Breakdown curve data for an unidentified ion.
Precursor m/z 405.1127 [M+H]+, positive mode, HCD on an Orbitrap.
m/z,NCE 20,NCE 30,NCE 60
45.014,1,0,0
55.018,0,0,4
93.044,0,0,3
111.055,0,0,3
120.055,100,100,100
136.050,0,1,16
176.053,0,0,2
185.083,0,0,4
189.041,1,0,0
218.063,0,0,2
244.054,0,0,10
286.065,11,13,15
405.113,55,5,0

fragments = 286.065 C14H12N3O2S+, 120.055 C6H6N3+
formula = C20H16N6O2S
smiles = Cc1sc(NC(=O)c2nccn3ccnc23)nc1-c1ccc2c(c1)CCC(=O)N2
